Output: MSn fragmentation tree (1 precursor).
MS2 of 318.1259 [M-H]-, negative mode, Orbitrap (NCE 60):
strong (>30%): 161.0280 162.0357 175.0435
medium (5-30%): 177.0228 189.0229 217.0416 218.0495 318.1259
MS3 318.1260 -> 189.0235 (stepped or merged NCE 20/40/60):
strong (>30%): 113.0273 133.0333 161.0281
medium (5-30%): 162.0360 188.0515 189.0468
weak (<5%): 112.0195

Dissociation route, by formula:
C16H17FN3O3- -(C6H13N2O)-> C10H4FNO2-
Deduce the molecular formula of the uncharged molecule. C16H18FN3O3
Best-matching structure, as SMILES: O=C(NCCN1CCOCC1)c1c[nH]c2c(F)cccc2c1=O
